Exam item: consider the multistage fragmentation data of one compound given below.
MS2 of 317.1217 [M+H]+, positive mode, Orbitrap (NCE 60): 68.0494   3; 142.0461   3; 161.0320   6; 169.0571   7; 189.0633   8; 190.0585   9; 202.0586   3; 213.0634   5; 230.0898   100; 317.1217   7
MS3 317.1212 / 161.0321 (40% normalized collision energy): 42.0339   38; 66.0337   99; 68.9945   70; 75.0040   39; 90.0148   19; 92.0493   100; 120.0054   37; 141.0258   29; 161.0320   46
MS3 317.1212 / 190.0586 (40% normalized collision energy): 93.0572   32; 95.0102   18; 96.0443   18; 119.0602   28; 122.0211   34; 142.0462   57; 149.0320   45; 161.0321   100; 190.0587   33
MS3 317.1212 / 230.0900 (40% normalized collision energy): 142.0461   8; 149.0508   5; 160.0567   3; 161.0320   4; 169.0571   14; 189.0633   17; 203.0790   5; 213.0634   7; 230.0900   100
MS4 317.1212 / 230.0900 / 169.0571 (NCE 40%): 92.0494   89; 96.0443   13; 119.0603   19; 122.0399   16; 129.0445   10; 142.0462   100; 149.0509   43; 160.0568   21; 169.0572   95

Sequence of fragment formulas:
C13H16F3N4O2+, minus C7H12N2O2 gives C6H4F3N2+
C13H16F3N4O2+, minus C6H9NO2 gives C7H7F3N3+
C13H16F3N4O2+, minus C3H5NO2 gives C10H11F3N3+, minus C2H4FN gives C8H7F2N2+
Formula	C13H15F3N4O2
Smiles	Cc1nc(N2CCC(N3CCOC3=O)C2)cc(C(F)(F)F)n1
